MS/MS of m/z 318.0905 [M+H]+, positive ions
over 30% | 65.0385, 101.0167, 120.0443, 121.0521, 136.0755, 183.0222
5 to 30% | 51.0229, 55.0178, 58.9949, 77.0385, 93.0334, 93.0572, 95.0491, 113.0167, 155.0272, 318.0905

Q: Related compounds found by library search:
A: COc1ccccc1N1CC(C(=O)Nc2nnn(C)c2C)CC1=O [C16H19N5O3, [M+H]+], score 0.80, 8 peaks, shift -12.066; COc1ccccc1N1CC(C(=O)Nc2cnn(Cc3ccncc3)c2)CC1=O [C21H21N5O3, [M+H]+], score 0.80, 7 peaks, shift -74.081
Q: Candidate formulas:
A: C15H15N3O3S (-0.6 ppm), C12H19ClF3NOS (+1.3 ppm), C13H9F2N7O (-1.4 ppm), C23H11NO (-2.7 ppm), C8H21ClN5O2PS (-3.1 ppm); 31 CHNOPSFCl formulas within 5 ppm
Q: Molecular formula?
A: C15H15N3O3S
Q: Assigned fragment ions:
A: 183.0222 C7H7N2O2S+; 136.0755 C8H10NO+; 121.0521 C7H7NO+; 120.0443 C7H6NO+; 65.0385 C5H5+
Q: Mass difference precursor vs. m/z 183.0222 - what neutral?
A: C8H9NO
Q: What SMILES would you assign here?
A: O=C1CC(C(=O)Nc2nccs2)CN1c1ccccc1OC
Q: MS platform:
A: Orbitrap ID-X, MSn scans merged into one pseudo-MS2
Q: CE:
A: NCE 15/20/40/60 merged
